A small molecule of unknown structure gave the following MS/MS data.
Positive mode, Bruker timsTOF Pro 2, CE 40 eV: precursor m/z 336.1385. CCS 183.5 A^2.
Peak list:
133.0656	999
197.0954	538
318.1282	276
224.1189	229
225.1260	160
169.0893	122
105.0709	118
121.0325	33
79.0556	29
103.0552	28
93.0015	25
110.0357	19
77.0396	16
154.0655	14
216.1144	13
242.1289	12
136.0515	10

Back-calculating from [M+H]+, 336.1385 - 1.0073 yields a neutral mass of 335.1312 Da.
Mass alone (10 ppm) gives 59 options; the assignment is C16H21N3O3S, error +2.6 ppm, RDBE 8.
Fragment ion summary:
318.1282 C16H20N3O2S+, loss of water (H2O)
224.1189 C14H14N3+, loss of C2H8O3S
133.0656 C9H9O+, loss of C7H13N3O2S
121.0325 C4H9O2S+, loss of C12H13N3O
105.0709 C8H9+, loss of C8H13N3O3S
Cleaved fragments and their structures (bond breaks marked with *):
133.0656 *C(=O)c1ccc(CC)cc1
121.0325 *CCS(=O)(=O)CC
105.0709 *c1ccc(CC)cc1
What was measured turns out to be CCc1ccc(C(=O)Nc2ccn(CCS(=O)(=O)CC)n2)cc1, i.e. C16H21N3O3S.
